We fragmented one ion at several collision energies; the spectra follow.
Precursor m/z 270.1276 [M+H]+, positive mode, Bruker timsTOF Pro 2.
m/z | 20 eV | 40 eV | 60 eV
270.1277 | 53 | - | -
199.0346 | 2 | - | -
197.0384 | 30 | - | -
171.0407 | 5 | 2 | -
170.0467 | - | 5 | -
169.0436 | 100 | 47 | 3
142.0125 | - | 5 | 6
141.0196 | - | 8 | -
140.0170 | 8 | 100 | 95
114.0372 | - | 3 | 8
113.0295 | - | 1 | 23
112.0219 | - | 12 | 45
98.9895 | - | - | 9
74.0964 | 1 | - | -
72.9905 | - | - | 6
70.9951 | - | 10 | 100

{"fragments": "197.0384 C8H9N2O2S+; 169.0436 C7H9N2OS+; 140.0170 C6H6NOS+; 113.0295 C5H7NS+; 112.0219 C5H6NS+", "formula": "C12H19N3O2S", "smiles": "Cc1nc(C)c(C(=O)NCC(=O)NC(C)(C)C)s1"}
